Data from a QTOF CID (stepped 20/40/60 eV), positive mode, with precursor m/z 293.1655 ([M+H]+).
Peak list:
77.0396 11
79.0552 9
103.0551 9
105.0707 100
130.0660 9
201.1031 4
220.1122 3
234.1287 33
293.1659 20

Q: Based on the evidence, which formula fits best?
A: C19H20N2O
Q: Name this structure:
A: 2-(1H-indol-3-yl)-N-methyl-N-[(2-methylphenyl)methyl]acetamide
Q: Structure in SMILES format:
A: Cc1ccccc1CN(C)C(=O)Cc1c[nH]c2ccccc12
